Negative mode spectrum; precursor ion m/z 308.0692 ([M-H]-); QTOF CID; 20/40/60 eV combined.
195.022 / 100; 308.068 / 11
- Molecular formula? C15H16ClNO4
- Deduced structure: O=C(O)C1COCCN1C(=O)C1CC1c1ccccc1Cl
- Identified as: 4-[2-(2-chlorophenyl)cyclopropanecarbonyl]morpholine-3-carboxylic acid
